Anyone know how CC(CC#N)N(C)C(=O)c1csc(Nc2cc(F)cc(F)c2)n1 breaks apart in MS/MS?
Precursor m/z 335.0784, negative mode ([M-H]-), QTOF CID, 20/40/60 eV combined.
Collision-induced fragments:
268.0366,999
335.0782,370
153.0272,265
169.9883,149
211.0149,112
177.0271,106
113.0146,37
128.0320,21
149.9823,21
CCS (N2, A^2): 173.2
